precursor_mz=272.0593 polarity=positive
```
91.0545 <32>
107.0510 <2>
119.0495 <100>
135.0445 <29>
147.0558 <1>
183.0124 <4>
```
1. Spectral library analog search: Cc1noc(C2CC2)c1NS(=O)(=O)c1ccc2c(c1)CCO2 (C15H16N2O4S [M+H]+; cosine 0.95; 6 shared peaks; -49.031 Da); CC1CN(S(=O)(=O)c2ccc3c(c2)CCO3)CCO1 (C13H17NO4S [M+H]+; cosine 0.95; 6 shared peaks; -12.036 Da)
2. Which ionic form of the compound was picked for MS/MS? [M+H]+
3. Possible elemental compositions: C11H13NO5S (+2.1 ppm), C9H10FN5O2S (-7.0 ppm), C9H7F6N3 (-8.8 ppm); 31 CHNOPSFCl formulas within 10 ppm
4. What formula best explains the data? C11H13NO5S
5. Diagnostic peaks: 91.0545 = benzyl/tropylium
6. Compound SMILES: c12cc(S(=O)(=O)N(C)CC(=O)O)ccc1OCC2
7. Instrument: Bruker timsTOF Pro 2
8. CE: 40 eV
9. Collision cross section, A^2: 155.0
